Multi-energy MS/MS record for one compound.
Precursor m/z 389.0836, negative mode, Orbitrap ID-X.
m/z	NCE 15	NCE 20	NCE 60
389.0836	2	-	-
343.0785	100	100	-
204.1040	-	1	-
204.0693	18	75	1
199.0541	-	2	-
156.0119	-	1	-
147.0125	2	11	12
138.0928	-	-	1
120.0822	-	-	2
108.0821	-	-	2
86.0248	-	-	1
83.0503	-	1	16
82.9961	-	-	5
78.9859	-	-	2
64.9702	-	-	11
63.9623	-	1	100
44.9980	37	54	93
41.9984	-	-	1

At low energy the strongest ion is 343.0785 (C14H19N2O4S2-), but at high energy 63.9623 (O2S-) outgrows it.
ADDUCT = [M+HCOO]-
FORMULA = C14H20N2O4S2
SMILES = O=C(NCc1cccs1)N1CCOC2(CCS(=O)(=O)CC2)C1
